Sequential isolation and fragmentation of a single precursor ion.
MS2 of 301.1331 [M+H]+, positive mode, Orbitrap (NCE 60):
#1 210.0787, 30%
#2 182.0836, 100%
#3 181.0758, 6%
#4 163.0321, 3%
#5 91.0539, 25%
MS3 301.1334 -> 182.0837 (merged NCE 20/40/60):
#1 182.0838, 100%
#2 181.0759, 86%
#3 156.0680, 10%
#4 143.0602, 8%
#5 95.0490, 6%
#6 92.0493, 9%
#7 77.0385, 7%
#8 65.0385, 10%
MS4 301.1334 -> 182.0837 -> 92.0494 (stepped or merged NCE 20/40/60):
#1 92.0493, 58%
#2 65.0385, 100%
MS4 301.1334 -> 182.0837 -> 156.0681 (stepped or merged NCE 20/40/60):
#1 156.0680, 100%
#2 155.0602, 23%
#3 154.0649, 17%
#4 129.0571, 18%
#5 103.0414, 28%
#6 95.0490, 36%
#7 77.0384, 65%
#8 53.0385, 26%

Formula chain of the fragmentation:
C20H17N2O+ -(C8H7O)-> C12H10N2+ -(C2H2)-> C10H8N2+
{"formula": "C20H16N2O", "smiles": "c1ccc(COc2ccc(-c3nc4ccccc4[nH]3)cc2)cc1"}
